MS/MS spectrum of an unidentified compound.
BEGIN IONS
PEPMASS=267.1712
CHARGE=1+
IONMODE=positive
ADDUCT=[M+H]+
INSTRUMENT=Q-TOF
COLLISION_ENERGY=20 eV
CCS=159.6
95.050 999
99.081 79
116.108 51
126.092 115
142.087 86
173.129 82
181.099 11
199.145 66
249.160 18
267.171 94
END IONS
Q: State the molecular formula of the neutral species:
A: C14H22N2O3
Q: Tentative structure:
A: CC(c1ccco1)N(C)C(=O)NCC1CCOCC1
